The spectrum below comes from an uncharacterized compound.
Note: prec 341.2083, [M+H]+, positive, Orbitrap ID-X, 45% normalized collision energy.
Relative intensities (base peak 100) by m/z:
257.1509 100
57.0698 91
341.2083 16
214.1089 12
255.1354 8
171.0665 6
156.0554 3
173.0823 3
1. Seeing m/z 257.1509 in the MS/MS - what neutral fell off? C5H8O
2. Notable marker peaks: 57.0698 = butyl cation
3. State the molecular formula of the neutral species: C18H24N6O
4. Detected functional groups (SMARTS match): amide; aniline nitrogen; pyridine; piperazine
5. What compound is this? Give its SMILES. CC(C)(C)C(=O)N1CCN(c2ccc(Nc3ccccn3)nn2)CC1
